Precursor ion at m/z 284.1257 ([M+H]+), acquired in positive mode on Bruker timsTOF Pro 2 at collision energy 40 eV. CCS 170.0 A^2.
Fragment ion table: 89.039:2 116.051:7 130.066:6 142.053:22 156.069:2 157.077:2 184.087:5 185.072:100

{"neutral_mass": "283.1182", "precursor_ion": "C13H14N7O+", "fragments": "185.072 C11H9N2O+; 184.087 C11H10N3+; 142.053 C9H6N2+", "formula": "C13H13N7O", "rdbe": "11", "groups": "amide; benzene ring; pyrazole", "smiles": "Cc1cc(C(=O)NCc2nnn[nH]2)nn1-c1ccccc1"}
